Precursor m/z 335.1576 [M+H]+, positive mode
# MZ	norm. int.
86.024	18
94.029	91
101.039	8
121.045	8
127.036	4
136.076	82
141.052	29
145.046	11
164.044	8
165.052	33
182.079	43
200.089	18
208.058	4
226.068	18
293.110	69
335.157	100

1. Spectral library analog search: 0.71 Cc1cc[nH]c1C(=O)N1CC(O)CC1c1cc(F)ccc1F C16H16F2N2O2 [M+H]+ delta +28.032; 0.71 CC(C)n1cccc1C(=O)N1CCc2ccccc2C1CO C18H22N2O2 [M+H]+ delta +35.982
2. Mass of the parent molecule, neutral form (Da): 334.1493
3. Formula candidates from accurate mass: C15H21F3N2O3 (-0.3 ppm), C20H24ClFO (+1.1 ppm), C19H24FO2P (+1.6 ppm), C18H20F2N2O2 (+3.1 ppm), C15H27ClN2O2S (+6.4 ppm); 50 CHNOPSFCl formulas within 10 ppm
4. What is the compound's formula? C18H20F2N2O2
5. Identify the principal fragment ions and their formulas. 293.110 C15H15F2N2O2+, 182.079 C10H10F2N+, 165.052 C10H7F2+, 141.052 C8H7F2+, 94.029 C5H4NO+
6. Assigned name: 5-(2,5-difluorophenyl)-1-[1-(propan-2-yl)-1H-pyrrole-2-carbonyl]pyrrolidin-3-ol
7. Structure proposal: CC(C)n1cccc1C(=O)N1CC(O)CC1c1cc(F)ccc1F
8. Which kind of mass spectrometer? Bruker timsTOF Pro 2
9. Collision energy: 20/40/60 eV combined
10. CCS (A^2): 172.4
